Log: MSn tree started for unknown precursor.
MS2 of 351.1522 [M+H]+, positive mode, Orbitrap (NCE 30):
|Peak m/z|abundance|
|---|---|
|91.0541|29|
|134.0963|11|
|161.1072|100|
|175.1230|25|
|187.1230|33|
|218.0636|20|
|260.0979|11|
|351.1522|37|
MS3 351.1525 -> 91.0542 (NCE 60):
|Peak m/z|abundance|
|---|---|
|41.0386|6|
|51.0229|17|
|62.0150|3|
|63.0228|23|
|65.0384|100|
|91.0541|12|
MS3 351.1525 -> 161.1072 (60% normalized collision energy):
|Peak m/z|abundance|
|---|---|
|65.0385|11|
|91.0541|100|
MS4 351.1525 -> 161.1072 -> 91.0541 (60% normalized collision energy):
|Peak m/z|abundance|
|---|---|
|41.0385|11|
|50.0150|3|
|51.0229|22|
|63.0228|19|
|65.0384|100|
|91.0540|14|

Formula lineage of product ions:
C21H23N2OS+ -(C14H16N2OS)-> C7H7+
C21H23N2OS+ -(C11H10OS)-> C10H13N2+ -(C3H6N2)-> C7H7+
Q: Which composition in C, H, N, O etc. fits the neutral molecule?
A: C21H22N2OS
Q: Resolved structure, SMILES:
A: Cc1ccc2scc(N3CCN(Cc4ccccc4)CC3)c(=O)c2c1
